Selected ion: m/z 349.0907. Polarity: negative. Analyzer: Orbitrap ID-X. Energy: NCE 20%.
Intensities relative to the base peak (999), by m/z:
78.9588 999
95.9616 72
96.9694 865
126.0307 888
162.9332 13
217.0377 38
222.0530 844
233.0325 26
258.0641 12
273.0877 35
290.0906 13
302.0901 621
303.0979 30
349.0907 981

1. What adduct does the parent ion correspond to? [M-H]-
2. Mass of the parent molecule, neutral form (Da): 350.0991
3. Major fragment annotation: 302.0901 C11H17N3O5P-; 222.0530 C7H13NO5P-; 126.0307 C4H4N3O2-; 96.9694 H2O4P-; 78.9588 O3P-
4. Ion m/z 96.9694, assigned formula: H2O4P-
5. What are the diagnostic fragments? 96.9694 = dihydrogen phosphate, 78.9588 = metaphosphate
6. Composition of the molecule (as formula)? C11H19N4O7P
7. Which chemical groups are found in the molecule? tertiary amine; nitro; phosphate; morpholine; imidazole
8. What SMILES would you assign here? Cc1ncc([N+](=O)[O-])n1CC(CN1CCOCC1)OP(=O)(O)O
9. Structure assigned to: Dextrorotation nimorazole phosphate ester
